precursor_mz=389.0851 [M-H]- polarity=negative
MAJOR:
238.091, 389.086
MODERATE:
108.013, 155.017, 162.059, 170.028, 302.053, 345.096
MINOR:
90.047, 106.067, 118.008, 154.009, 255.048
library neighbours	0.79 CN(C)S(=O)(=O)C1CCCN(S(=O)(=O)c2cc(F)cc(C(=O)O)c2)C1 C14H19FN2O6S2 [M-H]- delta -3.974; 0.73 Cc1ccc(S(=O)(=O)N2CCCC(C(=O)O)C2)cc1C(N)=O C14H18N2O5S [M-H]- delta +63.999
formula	C15H22N2O6S2
neutral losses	CO2 (carbon dioxide) to 345.096
smiles	Cc1cc(S(=O)(=O)N2CCCC(S(=O)(=O)N(C)C)C2)ccc1C(=O)O
instrument	Bruker timsTOF Pro 2
collision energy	20/40/60 eV combined
ccs	181.4
